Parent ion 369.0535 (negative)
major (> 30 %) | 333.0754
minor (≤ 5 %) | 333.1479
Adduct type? [M+Cl]-
Neutral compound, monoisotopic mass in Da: 334.0842
What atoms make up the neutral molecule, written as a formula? C16H10F4N4
Which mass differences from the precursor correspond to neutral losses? ClH (hydrogen chloride) to 333.0754
Which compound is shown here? N-[2-(3,5-difluoroanilino)-4-pyrimidinyl]-N-(3,5-difluorophenyl)amine
Structure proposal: Fc1cc(F)cc(Nc2ccnc(Nc3cc(F)cc(F)c3)n2)c1
Which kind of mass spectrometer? Orbitrap ID-X
Which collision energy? NCE 15
